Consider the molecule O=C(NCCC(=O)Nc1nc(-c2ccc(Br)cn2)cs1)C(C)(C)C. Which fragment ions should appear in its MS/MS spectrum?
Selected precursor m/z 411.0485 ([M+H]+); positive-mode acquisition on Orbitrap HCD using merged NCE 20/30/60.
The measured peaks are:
#Product m/z	abundance
411.048	7
309.965	7
255.954	100
228.943	16
213.932	10
201.932	3
196.971	4
156.102	25
150.024	3
135.014	4
114.091	4
72.044	3
57.070	38
